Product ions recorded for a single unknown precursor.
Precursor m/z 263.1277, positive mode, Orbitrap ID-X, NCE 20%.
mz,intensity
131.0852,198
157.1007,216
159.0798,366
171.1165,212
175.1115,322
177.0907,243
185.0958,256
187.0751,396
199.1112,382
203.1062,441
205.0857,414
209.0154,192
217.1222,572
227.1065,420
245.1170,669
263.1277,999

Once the [M+H-H2O]+ adduct is accounted for, M = 263.1277 + 17.0033 = 280.1310 Da.
Exam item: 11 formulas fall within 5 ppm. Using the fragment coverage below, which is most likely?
C15H20O5 -0.3 ppm, 88%
C10H21ClN4O3 +2.7 ppm, 46%
C8H20N6O3S -2.8 ppm, 60%
C9H21N4O4P +3.4 ppm, 58%
Under C15H20O5, m/z 199.1112 reads as C14H15O+; under C8H20N6O3S it has no valid formula.
C15H20O5 was retained as the molecular formula: -0.3 ppm, RDBE 6, best fragment agreement.
Interpretation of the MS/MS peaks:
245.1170 C15H17O3+, loss of water (H2O)
227.1065 C15H15O2+, loss of two waters (H4O2)
217.1222 C14H17O2+, loss of formic acid (or H2O + CO) (CH2O2)
205.0857 C12H13O3+, loss of C3H6O
203.1062 C13H15O2+, loss of C2H4O2
199.1112 C14H15O+, loss of CH4O3
187.0751 C12H11O2+, loss of C3H8O2
175.1115 C12H15O+, loss of C3H4O3
159.0798 C11H11O+, loss of C4H8O3
The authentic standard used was Artemisitene, C15H20O5, SMILES C=C1C(=O)OC2OC3(C)CCC4C(C)CCC1C24OO3.
Natural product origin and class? Terpenoids > Sesquiterpenoids
